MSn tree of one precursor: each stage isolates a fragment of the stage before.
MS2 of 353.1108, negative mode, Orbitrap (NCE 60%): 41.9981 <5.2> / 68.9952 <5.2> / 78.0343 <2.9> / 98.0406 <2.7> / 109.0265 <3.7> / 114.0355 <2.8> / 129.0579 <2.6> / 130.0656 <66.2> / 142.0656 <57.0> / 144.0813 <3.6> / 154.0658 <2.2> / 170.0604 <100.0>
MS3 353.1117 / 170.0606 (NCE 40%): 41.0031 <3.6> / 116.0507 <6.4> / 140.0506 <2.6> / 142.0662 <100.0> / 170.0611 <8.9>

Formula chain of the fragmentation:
C17H16F3N2O3-, minus C6H8F3NO2 gives C11H8NO-
- Which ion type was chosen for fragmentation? [M-H]-
- Empirical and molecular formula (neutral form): C17H17F3N2O3
- Proposed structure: Cc1cc2ccccc2n1CC(=O)N1CCC(C(=O)O)(C(F)(F)F)C1
